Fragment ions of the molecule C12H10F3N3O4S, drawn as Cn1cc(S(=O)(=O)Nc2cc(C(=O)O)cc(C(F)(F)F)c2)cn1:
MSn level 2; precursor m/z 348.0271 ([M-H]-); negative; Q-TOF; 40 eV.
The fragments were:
160.0380 ... 100 (C7H5F3N-)
145.0078 ... 71 (C4H5N2O2S-)
159.0304 ... 39
175.0254 ... 37
142.9917 ... 28 (C4H3N2O2S-)
81.0463 ... 25 (C4H5N2-)
158.0216 ... 10 (C7H3F3N-)
147.0296 ... 9
Ion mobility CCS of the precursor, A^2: 170.6
